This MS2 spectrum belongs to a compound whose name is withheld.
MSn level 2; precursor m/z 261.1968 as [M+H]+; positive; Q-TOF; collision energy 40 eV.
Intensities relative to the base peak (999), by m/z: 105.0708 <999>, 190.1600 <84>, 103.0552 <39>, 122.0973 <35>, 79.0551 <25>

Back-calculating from [M+H]+, 261.1968 - 1.0073 yields a neutral mass of 260.1895 Da.
The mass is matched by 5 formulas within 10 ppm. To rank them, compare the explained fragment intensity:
C16H24N2O +2.5 ppm, 100%
C9H21FN8 +8.5 ppm, 12%
C14H29O2P -3.8 ppm, 0%
C15H29ClO -4.5 ppm, 0%
Best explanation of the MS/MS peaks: C16H24N2O (+2.5 ppm, RDBE 6).
Peak-by-peak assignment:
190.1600 C13H20N+, loss of C3H5NO
122.0973 C8H12N+, loss of C8H13NO
105.0708 C8H9+, loss of C8H16N2O
103.0552 C8H7+, loss of C8H18N2O
What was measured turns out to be CC(N)C(=O)N(CCc1ccccc1)C1CCCC1, i.e. C16H24N2O.
